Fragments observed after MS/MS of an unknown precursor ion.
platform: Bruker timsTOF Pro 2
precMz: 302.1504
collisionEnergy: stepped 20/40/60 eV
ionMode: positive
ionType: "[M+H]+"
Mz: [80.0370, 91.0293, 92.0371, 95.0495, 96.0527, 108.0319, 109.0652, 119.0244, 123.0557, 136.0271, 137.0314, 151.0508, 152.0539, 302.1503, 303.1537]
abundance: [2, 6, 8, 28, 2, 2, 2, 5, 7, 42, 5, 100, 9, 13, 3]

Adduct [M+H]+ -> M = 302.1504 - 1.0073 = 301.1431 Da
Mass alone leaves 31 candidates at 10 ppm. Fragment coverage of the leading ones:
C16H19N3O3 +1.6 ppm, 91%
C13H20FN3O4 -2.2 ppm, 89%
C10H20N7O2P +5.0 ppm, 91%
C9H16FN9O2 +6.7 ppm, 91%
C13H23N3O3S -9.6 ppm, 89%
Candidate C16H19N3O3 preferred (+1.6 ppm, RDBE 9); candidates such as C10H20N7O2P achieve the same coverage only with more heteroatom kinds.
My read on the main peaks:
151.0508 C7H7N2O2+, loss of C9H13NO
136.0271 C6H4N2O2+, loss of C10H16NO
123.0557 C6H7N2O+, loss of C10H13NO2
119.0244 C6H3N2O+, loss of C10H17NO2
95.0495 C6H7O+, loss of C10H13N3O2
92.0371 C5H4N2+, loss of C11H16NO3
91.0293 C5H3N2+, loss of C11H17NO3
Parts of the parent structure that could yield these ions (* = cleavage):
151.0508 *C(=O)Nc1cccnc1OC
136.0271 *Oc1ncccc1NC(*)=O
123.0557 *Nc1cccnc1OC
119.0244 *C(=O)Nc1cccnc1*
The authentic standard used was 3-cyclopropyl-1-(2-methoxypyridin-3-yl)-3-[(5-methylfuran-2-yl)methyl]urea, C16H19N3O3, SMILES COc1ncccc1NC(=O)N(Cc1ccc(C)o1)C1CC1.
